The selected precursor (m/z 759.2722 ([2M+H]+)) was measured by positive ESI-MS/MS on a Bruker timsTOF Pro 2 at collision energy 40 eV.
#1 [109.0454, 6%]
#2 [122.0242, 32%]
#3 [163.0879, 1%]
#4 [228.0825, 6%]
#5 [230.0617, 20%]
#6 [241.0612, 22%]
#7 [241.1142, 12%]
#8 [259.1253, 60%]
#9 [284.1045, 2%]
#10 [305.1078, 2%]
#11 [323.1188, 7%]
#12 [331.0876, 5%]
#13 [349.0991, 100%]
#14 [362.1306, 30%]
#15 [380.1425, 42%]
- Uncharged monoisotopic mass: 379.1332
- Neutral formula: C21H18FN3O3
- Which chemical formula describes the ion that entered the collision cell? C42H37F2N6O6+
- Deduced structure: c1ccc(C(=O)NC)cc1NC(=O)c1cccnc1OCc1ccccc1F
